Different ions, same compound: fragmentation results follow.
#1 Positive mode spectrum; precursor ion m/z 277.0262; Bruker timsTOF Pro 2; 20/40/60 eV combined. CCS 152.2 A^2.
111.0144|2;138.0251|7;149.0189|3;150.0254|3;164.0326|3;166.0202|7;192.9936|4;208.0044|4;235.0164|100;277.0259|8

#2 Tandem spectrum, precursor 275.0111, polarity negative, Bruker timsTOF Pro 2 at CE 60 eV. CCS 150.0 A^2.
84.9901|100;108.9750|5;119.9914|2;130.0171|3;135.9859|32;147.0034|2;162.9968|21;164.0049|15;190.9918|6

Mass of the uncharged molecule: 276.0189 from 277.0262 as [M+H]+, 276.0184 from 275.0111 as [M-H]-.
formula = C10H7F3N2O2S
fragments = from the [M+H]+ precursor, 235.0164 C8H6F3N2OS+; 138.0251 C6H6N2S+
smiles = CC(=O)Nc1nc2ccc(OC(F)(F)F)cc2s1
